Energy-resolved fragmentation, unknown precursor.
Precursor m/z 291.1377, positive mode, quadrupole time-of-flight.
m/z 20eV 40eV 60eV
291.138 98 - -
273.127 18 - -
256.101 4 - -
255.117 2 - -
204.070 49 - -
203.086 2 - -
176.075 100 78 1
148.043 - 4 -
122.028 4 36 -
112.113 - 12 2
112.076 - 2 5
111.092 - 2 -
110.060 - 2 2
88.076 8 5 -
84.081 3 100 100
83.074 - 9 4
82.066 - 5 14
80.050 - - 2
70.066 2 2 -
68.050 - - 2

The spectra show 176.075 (C7H14NO2S+) as the strongest signal at low energy, with 84.081 (C5H10N+) taking its place at high energy.
In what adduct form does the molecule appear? [M+H]+
Fragmentation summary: 273.127 C12H21N2O3S+, 204.070 C8H14NO3S+, 176.075 C7H14NO2S+, 122.028 C3H8NO2S+, 112.113 C7H14N+, 84.081 C5H10N+, 82.066 C5H8N+
What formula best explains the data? C12H22N2O4S
Structure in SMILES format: CCS(=O)(=O)N1CCCC(C(=O)NC2CC(O)C2)C1
